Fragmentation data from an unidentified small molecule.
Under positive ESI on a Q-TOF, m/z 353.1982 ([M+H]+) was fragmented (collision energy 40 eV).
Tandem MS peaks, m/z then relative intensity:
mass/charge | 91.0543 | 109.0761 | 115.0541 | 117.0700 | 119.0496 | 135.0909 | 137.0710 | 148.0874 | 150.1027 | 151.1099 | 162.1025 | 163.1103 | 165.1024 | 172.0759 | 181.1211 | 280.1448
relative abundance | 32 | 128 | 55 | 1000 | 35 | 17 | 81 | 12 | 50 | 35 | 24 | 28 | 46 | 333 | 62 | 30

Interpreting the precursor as [M+H]+ gives M = 353.1982 - 1.0073, i.e. 352.1909 Da.
39 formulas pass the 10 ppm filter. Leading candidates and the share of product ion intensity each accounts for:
C17H25FN4O3 -0.4 ppm, 94%
C20H24N4O2 +2.8 ppm, 96%
C15H25ClN8 +5.3 ppm, 88%
C17H28N4O2S -6.7 ppm, 94%
C13H21FN10O +7.2 ppm, 96%
Tie-break: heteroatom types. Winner C20H24N4O2 (+2.8 ppm, RDBE 11); runner-up C13H21FN10O needs more element kinds.
Which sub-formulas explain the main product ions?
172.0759 C11H10NO+, loss of C9H15N3O
165.1024 C9H13N2O+, loss of C11H12N2O
150.1027 C8H12N3+, loss of C12H13NO2
137.0710 C7H9N2O+, loss of C13H16N2O
109.0761 C6H9N2+, loss of C14H16N2O2
Likely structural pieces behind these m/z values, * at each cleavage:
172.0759 *Cc1ncc(-c2ccc(C)cc2)o1
165.1024 *C1CCOC1c1cnn(C)c1C
137.0710 *COC(*)c1cnn(C)c1C
109.0761 *C(*)c1cnn(C)c1C
Identified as c1cc(-c2cnc(CNC3CCOC3c3cnn(C)c3C)o2)ccc1C (molecular formula C20H24N4O2).
